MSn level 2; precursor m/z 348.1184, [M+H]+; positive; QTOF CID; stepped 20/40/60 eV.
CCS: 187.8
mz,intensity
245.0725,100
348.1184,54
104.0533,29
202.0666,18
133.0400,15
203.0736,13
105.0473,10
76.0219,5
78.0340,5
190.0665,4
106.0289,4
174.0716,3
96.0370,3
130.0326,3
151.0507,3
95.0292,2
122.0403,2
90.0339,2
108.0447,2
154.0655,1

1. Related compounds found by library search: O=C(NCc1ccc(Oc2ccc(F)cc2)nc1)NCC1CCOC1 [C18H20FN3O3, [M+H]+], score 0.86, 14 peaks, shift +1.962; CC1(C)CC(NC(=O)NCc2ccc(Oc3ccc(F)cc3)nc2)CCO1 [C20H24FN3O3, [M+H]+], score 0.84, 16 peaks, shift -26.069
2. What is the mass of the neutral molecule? 347.1104
3. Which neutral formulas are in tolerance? C17H18FN3O2S (+2.2 ppm), C12H16F3N7S (-8.3 ppm), C13H22Cl2F3N3 (-9.1 ppm); 80 CHNOPSFCl formulas within 10 ppm
4. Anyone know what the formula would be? C17H18FN3O2S
5. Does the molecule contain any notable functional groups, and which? urea; thioether; benzene ring; pyridine; aryl fluoride
6. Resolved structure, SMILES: O=C(NCc1ccc(Oc2ccc(F)cc2)nc1)N1CCSCC1
